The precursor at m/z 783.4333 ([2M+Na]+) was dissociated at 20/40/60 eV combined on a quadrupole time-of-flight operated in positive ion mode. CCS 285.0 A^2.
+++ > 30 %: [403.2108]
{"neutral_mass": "380.2212", "formula": "C22H28N4O2", "fragments": "403.2108 C22H28N4NaO2+"}
